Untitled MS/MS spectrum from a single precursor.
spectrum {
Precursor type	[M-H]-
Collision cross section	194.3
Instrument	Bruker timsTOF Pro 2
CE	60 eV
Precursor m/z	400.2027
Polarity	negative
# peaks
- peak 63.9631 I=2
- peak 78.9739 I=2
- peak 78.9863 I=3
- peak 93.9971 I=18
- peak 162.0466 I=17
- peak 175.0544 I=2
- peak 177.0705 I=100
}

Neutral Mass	401.2097
Formula	C17H31N5O4S
Smiles	CS(=O)(=O)NC1CCCN(C(=O)NC2CCCN(C(=O)N3CCCC3)C2)C1
